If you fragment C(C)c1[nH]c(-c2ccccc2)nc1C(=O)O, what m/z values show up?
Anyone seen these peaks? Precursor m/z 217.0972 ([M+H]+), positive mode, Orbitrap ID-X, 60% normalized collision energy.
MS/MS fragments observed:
m/z: 56.0492 int: 328 | m/z: 68.0492 int: 865 | m/z: 91.0539 int: 281 | m/z: 104.0491 int: 1000 | m/z: 116.0491 int: 451 | m/z: 144.0441 int: 893 | m/z: 144.0804 int: 278 | m/z: 217.0970 int: 220
